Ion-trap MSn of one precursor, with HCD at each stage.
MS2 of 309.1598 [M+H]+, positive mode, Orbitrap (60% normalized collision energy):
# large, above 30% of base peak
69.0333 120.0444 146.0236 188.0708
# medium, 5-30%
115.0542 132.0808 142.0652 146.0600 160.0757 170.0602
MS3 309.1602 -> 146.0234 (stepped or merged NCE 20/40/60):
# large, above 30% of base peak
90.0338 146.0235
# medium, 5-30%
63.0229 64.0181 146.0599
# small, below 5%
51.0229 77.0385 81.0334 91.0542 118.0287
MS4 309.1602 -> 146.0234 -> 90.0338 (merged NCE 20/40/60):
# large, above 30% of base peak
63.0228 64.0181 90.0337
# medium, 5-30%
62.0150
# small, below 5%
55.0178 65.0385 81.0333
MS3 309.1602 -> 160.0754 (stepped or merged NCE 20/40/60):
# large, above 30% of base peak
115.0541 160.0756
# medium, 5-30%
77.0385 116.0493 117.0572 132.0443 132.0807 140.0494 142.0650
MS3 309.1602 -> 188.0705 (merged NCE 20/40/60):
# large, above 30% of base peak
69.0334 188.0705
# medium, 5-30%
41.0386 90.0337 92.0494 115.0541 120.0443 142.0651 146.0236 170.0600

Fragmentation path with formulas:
C19H21N2O2+ -(C11H17N)-> C8H4NO2+ -(C2O2)-> C6H4N+
C19H21N2O2+ -(C9H11NO)-> C10H10NO+
C19H21N2O2+ -(C8H11N)-> C11H10NO2+
Predicted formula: C19H20N2O2
SMILES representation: Cc1ccc(NC(=O)c2ccccc2NC(=O)C2CC2)cc1C
